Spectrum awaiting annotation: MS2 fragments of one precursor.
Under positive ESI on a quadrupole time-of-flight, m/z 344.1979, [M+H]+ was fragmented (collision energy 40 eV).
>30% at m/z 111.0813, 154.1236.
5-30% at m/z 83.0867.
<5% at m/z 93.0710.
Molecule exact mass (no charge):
343.1896
What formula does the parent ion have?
C19H26N3O3+
Assigned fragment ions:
154.1236 C9H16NO+, 111.0813 C7H11O+, 93.0710 C7H9+, 83.0867 C6H11+
m/z 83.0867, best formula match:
C6H11+
From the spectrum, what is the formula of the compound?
C19H25N3O3
Structural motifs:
methoxy, tertiary amine, benzene ring, pyrrolidine
Please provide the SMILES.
C1N(Cc2nc(-c3ccc(C)c(OC)c3)no2)CCC12CCCOC2
